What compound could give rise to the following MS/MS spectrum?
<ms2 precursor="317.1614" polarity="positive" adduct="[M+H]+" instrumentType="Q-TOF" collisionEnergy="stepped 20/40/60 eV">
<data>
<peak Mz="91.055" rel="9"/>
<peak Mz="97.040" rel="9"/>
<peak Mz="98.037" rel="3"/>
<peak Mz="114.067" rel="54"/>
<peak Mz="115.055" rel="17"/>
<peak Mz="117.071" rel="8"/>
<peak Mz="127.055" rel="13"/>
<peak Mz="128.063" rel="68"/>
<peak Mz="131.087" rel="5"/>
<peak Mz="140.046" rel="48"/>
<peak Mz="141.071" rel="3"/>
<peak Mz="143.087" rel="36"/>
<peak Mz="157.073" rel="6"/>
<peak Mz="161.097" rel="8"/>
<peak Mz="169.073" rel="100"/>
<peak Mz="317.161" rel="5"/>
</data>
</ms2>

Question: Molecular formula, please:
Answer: C16H20N4O3
Question: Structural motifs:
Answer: urea; benzene ring
Question: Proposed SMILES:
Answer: Cc1nc(CNC(=O)NCC2CCOC2c2ccccc2)no1
